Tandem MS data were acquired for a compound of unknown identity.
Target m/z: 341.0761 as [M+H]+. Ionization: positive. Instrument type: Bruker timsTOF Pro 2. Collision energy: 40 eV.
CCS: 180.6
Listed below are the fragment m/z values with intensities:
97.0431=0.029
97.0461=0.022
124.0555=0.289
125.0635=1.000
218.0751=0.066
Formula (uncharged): C15H14F2N2O3S. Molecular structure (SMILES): CC(=O)Nc1cc(S(=O)(=O)Nc2ccc(F)c(C)c2)ccc1F.
